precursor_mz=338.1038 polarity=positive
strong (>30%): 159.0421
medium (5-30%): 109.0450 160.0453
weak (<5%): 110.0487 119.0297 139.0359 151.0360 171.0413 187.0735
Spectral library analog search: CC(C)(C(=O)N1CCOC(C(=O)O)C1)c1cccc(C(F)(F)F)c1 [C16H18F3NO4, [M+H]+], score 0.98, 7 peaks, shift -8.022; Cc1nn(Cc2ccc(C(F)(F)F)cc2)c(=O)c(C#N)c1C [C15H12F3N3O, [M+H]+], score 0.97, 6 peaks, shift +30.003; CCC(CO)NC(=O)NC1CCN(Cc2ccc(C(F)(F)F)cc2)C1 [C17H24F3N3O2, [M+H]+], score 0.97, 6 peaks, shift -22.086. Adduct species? [M+H]+. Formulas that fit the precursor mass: C14H18F3NO3S (+1.7 ppm), C17H12FN5O2 (-2.9 ppm), C8H19F3N5O2PS (+4.8 ppm); 78 CHNOPSFCl formulas within 10 ppm. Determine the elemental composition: C14H18F3NO3S. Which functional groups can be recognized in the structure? amide, sulfone, benzene ring, trifluoromethyl. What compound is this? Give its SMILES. CC(C)(C(=O)NCCS(C)(=O)=O)c1cccc(C(F)(F)F)c1. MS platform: Bruker timsTOF Pro 2. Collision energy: 60 eV. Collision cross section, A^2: 171.7.
